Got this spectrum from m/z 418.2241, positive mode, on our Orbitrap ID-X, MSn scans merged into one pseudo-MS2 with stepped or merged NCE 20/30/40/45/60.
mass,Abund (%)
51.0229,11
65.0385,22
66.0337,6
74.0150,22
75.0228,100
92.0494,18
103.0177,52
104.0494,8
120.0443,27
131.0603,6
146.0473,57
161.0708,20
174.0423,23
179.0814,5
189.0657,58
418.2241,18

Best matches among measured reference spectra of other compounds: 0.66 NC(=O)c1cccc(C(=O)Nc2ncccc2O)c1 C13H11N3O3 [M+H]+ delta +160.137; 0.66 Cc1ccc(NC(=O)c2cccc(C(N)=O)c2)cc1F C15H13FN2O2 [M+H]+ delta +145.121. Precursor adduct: [M+H]+. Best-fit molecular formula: C24H27N5O2. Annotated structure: n1c(C(C)(C)C)n(C2CN(C(=O)c3ccc4c(OC)n(C)nc4c3)C2)c2ccccc12.
